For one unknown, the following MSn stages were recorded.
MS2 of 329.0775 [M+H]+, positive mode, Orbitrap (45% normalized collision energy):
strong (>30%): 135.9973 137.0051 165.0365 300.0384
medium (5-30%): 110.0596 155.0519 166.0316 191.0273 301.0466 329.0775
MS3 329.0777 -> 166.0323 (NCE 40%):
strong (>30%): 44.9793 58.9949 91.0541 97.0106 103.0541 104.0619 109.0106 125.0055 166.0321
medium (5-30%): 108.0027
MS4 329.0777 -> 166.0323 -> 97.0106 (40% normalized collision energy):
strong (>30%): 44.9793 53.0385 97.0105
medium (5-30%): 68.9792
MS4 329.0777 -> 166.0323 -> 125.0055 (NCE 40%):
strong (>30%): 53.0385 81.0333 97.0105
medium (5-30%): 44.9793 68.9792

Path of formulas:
C17H17N2OS2+ -(C9H9NS)-> C8H8NOS+ -(C2H3N)-> C6H5OS+
Formula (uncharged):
C17H16N2OS2
Can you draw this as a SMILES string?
CCSc1cccc(C(=O)Nc2ccc3nc(C)sc3c2)c1
